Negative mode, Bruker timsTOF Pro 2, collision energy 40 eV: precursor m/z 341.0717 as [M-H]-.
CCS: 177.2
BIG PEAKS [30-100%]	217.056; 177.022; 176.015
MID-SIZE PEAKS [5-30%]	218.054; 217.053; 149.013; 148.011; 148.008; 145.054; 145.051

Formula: C16H14N4O3S. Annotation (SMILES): C=CCn1c(SCc2cc(=O)c(O)co2)nnc1-c1ccncc1.
